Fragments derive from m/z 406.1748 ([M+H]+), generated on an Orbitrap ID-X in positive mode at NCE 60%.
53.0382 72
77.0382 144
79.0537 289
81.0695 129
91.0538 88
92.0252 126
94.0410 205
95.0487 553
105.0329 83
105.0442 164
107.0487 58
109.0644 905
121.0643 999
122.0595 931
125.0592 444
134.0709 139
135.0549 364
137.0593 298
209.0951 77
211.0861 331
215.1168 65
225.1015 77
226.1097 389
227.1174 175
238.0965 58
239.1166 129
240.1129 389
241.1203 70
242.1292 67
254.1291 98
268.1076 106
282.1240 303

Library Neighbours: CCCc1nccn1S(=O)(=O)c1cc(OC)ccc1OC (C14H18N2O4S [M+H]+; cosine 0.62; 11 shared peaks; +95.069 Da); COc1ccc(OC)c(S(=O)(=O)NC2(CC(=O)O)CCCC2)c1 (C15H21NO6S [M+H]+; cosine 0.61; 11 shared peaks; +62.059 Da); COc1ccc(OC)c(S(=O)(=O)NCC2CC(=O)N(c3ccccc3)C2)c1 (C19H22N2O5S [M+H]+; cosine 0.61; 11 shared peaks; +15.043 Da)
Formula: C23H23N3O4
Precursor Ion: C23H24N3O4+
Fragments: 125.0592 C7H9O2+, 122.0595 C7H8NO+, 121.0643 C8H9O+, 109.0644 C7H9O+, 95.0487 C6H7O+
Smiles: COc1ccc(OCC(=O)Nc2c(C#N)c(C)c(C)n2-c2ccc(OC)cc2)cc1
